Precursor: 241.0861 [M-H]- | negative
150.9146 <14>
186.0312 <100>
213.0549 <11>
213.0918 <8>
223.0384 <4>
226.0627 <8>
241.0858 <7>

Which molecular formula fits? C15H14O3. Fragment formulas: 226.0627 C14H10O3-, 213.0549 C13H9O3-, 186.0312 C11H6O3-. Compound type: Naphthoquinones. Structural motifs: ketone, benzene ring, prenyl. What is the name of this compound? lapachol. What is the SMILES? CC(C)=CCC1=C(O)c2ccccc2C(=O)C1=O. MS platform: Orbitrap ID-X. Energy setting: NCE 45.
